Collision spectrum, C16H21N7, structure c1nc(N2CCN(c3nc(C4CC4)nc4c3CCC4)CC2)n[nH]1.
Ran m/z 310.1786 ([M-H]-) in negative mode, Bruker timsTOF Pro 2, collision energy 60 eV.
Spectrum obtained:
66.034/38 [C4H4N-]
82.028/37 [C2H2N4-]
83.036/28 [C2H3N4-]
107.061/243
108.044/129 [C4H4N4-]
108.056/21 [C5H6N3-]
109.052/1000 [C4H5N4-]
130.066/26 [C9H8N-]
132.057/140 [C7H6N3-]
135.070/20
158.072/21 [C9H8N3-]
172.087/263 [C10H10N3-]
174.103/709 [C10H12N3-]
CCS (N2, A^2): 187.0
